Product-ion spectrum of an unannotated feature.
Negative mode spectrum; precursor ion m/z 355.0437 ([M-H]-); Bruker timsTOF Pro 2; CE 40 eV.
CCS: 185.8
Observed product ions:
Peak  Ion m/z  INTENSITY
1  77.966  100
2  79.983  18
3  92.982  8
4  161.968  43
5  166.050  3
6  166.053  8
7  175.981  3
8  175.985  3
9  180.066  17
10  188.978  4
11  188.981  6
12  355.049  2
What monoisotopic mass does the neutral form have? 356.0501. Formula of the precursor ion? C14H15N2O5S2-. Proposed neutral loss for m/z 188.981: C9H10O3. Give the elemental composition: C14H16N2O5S2. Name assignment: 3,5-dimethoxy-N-[(5-sulfamoylthiophen-2-yl)methyl]benzamide. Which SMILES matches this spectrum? COc1cc(OC)cc(C(=O)NCc2ccc(S(N)(=O)=O)s2)c1.
